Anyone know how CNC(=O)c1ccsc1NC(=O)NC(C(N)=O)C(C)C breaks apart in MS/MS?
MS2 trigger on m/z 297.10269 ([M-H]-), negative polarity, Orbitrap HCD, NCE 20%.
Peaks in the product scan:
strong (>30%): 121.04088 [C6H5N2O-] 141.06718 [C6H9N2O2-] 155.02875 [C6H7N2OS-]
